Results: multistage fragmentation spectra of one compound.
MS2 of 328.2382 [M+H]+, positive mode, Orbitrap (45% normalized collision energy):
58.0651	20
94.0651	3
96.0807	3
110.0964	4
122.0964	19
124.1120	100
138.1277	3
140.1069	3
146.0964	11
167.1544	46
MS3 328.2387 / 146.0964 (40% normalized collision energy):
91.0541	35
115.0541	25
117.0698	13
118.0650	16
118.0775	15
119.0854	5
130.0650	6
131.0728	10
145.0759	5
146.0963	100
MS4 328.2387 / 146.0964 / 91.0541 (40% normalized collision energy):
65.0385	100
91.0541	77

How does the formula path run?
C20H30N3O+, minus C10H18N2O gives C10H12N+, minus C3H5N gives C7H7+
formula	C20H29N3O
smiles	CN1CCCC2(CCN(CC(=O)Nc3ccc4c(c3)CCC4)C2)C1
